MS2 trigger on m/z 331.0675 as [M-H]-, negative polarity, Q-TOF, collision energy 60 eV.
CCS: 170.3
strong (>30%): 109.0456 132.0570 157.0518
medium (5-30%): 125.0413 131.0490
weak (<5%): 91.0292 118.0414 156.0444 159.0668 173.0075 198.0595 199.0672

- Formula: C15H13FN4O2S
- Suggested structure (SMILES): Cc1cc(S(=O)(=O)Nc2cnccc2-n2cccn2)ccc1F
